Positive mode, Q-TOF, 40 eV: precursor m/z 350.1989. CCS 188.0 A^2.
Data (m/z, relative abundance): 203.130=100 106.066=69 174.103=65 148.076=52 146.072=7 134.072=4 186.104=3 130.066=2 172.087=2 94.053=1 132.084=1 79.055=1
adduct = [M+H]+
formula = C20H23N5O
smiles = CC(=O)Nc1ccccc1CN1CCCC(c2nnc3ccccn23)C1
